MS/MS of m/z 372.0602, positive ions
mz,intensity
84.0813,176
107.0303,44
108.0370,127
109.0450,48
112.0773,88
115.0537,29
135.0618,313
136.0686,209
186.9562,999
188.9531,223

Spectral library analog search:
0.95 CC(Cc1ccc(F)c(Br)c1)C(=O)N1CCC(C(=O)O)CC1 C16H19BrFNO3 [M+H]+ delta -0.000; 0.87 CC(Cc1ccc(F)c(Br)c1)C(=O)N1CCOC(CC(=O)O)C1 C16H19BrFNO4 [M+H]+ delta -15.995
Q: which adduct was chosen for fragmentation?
[M+H]+
If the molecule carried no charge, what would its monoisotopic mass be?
371.0532
Q: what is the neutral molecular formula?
C16H19BrFNO3
Candidate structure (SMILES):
C(=O)(O)C1CCCN(C(=O)C(C)Cc2ccc(F)c(Br)c2)C1
Which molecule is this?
1-[3-(3-bromo-4-fluorophenyl)-2-methylpropanoyl]piperidine-3-carboxylic acid
MS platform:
Bruker timsTOF Pro 2
Which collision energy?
60 eV
CCS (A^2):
171.5
